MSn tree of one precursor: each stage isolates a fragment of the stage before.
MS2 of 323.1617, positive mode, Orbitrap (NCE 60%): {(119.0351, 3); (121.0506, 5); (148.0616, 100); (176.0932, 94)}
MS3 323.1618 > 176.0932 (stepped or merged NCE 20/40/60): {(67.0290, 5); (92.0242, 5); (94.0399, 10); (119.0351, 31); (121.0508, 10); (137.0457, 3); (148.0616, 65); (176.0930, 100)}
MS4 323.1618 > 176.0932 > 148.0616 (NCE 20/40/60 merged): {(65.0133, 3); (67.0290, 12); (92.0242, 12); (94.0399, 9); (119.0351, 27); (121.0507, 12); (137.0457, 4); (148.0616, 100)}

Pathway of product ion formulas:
C17H19N6O+ -(C9H9NO)-> C8H10N5+ -(C2H4)-> C6H6N5+
In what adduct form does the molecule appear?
[M+H]+
Give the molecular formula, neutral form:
C17H18N6O
Which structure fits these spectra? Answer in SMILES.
CCn1cnc2c(NCC(=O)N3CCc4ccccc43)ncnc21
What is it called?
1-(2,3-dihydro-1H-indol-1-yl)-2-[(9-ethyl-9H-purin-6-yl)amino]ethan-1-one
